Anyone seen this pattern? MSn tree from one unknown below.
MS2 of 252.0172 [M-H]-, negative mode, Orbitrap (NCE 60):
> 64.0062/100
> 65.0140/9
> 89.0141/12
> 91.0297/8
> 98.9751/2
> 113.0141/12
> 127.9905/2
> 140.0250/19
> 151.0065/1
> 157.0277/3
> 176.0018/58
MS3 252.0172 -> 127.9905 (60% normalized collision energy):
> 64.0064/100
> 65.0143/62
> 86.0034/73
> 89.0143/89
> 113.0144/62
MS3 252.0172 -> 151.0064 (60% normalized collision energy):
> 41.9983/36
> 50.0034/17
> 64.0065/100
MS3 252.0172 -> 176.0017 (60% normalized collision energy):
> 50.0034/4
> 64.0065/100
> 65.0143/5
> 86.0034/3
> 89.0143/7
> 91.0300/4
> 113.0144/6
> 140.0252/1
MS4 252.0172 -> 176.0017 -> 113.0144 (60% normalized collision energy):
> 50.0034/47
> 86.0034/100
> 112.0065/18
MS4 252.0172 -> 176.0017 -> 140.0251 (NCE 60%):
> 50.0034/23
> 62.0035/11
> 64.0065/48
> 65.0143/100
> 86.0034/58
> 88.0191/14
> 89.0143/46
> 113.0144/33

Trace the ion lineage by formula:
C10H7ClN3O3- -(C2H4O3)-> C8H3ClN3- -(ClH)-> C8H2N3-
- Formula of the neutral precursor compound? C10H8ClN3O3
- Give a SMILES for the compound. COc1cc(C(=O)O)n(-c2ncccc2Cl)n1
